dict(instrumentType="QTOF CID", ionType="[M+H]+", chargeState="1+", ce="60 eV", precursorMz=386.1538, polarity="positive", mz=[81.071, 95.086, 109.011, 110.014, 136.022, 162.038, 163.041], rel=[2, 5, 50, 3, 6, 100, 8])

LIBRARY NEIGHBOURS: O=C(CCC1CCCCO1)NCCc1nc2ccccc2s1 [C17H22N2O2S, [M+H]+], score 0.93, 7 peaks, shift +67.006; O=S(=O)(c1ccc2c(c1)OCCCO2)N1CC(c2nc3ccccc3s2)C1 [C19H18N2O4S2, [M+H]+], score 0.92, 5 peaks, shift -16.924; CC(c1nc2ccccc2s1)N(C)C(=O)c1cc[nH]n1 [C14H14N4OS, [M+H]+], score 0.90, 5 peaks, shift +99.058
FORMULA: C20H23N3O3S
FRAGMENTS: 162.038 C9H8NS+, 136.022 C7H6NS+, 95.086 C7H11+
RDBE: 11
GROUPS: amide, imide, benzene ring, thiazole
SMILES: CC(c1nc2ccccc2s1)N(C)C(=O)CN1C(=O)CC2(CCCC2)C1=O
NAME: N-[1-(1,3-benzothiazol-2-yl)ethyl]-2-{1,3-dioxo-2-azaspiro[4.4]nonan-2-yl}-N-methylacetamide
